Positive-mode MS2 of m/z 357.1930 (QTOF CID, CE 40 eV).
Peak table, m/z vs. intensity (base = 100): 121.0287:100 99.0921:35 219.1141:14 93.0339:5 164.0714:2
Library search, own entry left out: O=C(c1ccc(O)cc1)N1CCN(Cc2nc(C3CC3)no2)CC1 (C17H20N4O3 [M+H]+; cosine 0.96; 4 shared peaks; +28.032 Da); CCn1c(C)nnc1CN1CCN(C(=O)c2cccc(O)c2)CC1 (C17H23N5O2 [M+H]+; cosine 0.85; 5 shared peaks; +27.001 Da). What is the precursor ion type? [M+H]+. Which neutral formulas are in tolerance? C19H24N4O3 (+2.5 ppm), C11H29ClN8OS (-4.6 ppm), C12H29FN6OS2 (+8.1 ppm); 48 CHNOPSFCl formulas within 10 ppm. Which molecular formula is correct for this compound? C19H24N4O3. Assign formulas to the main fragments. 219.1141 C12H15N2O2+, 121.0287 C7H5O2+, 99.0921 C5H11N2+. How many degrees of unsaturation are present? 10. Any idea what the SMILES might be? O=C(c1ccc(O)cc1)N1CCN(Cc2nc(C3CCCC3)no2)CC1.
